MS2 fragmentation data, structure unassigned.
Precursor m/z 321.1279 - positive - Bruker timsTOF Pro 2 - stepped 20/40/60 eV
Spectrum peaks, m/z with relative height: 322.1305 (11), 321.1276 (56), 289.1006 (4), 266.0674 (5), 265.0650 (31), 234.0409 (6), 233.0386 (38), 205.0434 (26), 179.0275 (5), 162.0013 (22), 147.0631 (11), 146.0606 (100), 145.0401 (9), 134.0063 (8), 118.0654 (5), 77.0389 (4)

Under [M+H]+, neutral M equals 321.1279 - 1.0073 = 320.1206 Da.
Candidates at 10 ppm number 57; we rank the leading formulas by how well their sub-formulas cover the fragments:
C16H20N2O3S +3.6 ppm, 87%
C14H14F2N6O +2.8 ppm, 66%
C10H21N6O2PS +6.8 ppm, 61%
C10H19F3N2O6 +3.4 ppm, 44%
Peak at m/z 162.0013: consistent with C8H4NOS+ from C16H20N2O3S, impossible for C14H14F2N6O.
Top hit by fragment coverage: C16H20N2O3S [+3.6 ppm, RDBE 8]
Explained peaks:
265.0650 C12H13N2O3S+, loss of butene (C4H8)
233.0386 C11H9N2O2S+, loss of C5H12O
205.0434 C10H9N2OS+, loss of C6H12O2
179.0275 C8H7N2OS+, loss of C8H14O2
162.0013 C8H4NOS+, loss of C8H17NO2
145.0401 C8H5N2O+, loss of C8H16O2S
77.0389 C6H5+, loss of C10H16N2O3S; phenyl
Which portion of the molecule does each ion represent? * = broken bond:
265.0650 *n1c(SC(C)C(=O)OC)nc2ccccc2c1=O
233.0386 *C(=O)C(C)Sc1nc2ccccc2c(=O)n1*
205.0434 *C(C)Sc1nc2ccccc2c(=O)n1*
179.0275 *Sc1nc2ccccc2c(=O)n1*
The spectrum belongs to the C16H20N2O3S compound COC(=O)C(C)Sc1nc2ccccc2c(=O)n1CC(C)C.
